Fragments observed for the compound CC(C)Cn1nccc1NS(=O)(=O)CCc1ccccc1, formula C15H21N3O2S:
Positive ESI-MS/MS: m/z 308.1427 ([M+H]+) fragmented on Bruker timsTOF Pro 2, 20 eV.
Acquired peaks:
strong (>30%): 105.0700 [C8H9+] 252.0807 [C11H14N3O2S+] 308.1432 [C15H22N3O2S+]
medium (5-30%): 130.0072 [C3H4N3OS+] 188.1186 254.0779
weak (<5%): 83.0476 244.1813
